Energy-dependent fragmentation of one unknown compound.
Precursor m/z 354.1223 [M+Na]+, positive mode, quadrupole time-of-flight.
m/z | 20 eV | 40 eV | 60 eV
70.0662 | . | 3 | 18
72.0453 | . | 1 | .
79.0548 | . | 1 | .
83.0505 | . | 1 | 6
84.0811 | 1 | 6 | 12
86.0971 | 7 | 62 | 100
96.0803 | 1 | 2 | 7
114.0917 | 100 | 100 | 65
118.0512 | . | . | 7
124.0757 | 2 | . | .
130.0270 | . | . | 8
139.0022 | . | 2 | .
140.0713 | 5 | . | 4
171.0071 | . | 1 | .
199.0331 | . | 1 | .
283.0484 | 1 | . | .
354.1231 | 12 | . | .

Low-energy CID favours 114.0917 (C6H12NO+), whereas high-energy CID favours 86.0971 (C5H12N+).
1. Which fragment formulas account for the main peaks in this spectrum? 114.0917 C6H12NO+, 86.0971 C5H12N+, 84.0811 C5H10N+, 70.0662 C4H8N+
2. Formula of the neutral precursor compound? C17H18FN3O3
3. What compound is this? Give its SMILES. C(CC(=O)Nc1noc(-c2ccccc2F)c1C)N1CCCC1=O
